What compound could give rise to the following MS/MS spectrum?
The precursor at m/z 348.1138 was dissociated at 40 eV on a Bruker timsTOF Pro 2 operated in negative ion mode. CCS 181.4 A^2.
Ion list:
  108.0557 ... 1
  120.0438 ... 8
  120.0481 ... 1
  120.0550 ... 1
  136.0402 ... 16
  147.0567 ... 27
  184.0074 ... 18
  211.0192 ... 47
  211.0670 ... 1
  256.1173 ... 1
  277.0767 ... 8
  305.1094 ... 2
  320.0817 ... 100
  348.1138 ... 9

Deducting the [M-H]- adduct from the precursor gives 348.1138 + 1.0073 = 349.1211 Da.
Accurate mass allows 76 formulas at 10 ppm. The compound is C15H19N5O3S (+0.6 ppm, 9 rings plus double bonds).
Main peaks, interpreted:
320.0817 C13H14N5O3S-, loss of ethylene (C2H4)
277.0767 C12H13N4O2S-, loss of C3H5NO
211.0192 C8H7N2O3S-, loss of C7H11N3
184.0074 C7H6NO3S-, loss of C8H12N4
120.0438 C7H6NO-, loss of C8H12N4O2S
Give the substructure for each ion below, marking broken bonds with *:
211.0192 *CNS(=O)(=O)c1ccc(C(N)=O)cc1
184.0074 *S(=O)(=O)c1ccc(C(N)=O)cc1
120.0438 *c1ccc(C(N)=O)cc1
The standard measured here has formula C15H19N5O3S and structure Cn1c(CNS(=O)(=O)c2ccc(C(N)=O)cc2)nnc1C1CCC1.
